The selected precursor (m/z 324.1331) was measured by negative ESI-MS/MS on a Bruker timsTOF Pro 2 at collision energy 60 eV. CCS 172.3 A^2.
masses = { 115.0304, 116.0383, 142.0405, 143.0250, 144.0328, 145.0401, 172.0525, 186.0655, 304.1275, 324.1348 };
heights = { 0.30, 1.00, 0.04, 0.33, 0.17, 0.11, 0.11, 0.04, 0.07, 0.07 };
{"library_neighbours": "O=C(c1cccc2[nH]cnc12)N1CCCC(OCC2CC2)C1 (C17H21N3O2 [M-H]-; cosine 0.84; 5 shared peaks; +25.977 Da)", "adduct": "[M-H]-", "neutral_mass": "325.1402", "formula": "C16H18F3N3O", "precursor_ion": "C16H17F3N3O-", "rdbe": "8", "smiles": "CC1(C)CN(C(=O)c2c[nH]c3ncccc23)CCC1C(F)(F)F"}
